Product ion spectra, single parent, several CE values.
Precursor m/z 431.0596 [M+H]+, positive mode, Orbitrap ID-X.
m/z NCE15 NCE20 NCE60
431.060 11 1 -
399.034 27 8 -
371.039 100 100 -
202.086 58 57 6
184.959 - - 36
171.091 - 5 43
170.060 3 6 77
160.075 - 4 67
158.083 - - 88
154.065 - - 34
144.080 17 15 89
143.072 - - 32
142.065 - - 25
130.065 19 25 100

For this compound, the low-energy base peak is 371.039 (C18H16BrN2O2+) and the high-energy base peak is 130.065 (C9H8N+).
Q: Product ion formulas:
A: 399.034 C19H16BrN2O3+, 371.039 C18H16BrN2O2+, 202.086 C12H12NO2+, 184.959 C7H6BrO+, 171.091 C11H11N2+, 170.060 C11H8NO+, 160.075 C10H10NO+, 158.083 C10H10N2+
Q: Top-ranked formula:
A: C20H19BrN2O4
Q: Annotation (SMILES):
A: c1[nH]c2ccccc2c1CC(NC(=O)COc1ccc(Br)cc1)C(=O)OC
